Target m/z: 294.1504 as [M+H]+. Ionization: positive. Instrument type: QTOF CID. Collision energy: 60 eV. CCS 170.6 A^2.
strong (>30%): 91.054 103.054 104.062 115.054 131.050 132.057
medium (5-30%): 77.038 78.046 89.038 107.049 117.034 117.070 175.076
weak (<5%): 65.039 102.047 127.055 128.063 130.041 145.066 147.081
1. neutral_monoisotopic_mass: 293.1427
2. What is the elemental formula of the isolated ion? C16H21FNO3+
3. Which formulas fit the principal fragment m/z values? 115.054 C9H7+; 104.062 C8H8+; 91.054 C7H7+
4. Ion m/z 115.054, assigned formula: C9H7+
5. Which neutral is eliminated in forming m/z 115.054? C7H14FNO3
6. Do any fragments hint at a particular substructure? 91.054 = benzyl/tropylium; 77.038 = phenyl
7. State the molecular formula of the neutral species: C16H20FNO3
8. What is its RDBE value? 7
9. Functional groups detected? amide; alcohol; methoxy; benzene ring; pyrrolidine
10. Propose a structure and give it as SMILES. COc1ccc(C(=O)N2CC(F)CC2CO)cc1C1CC1
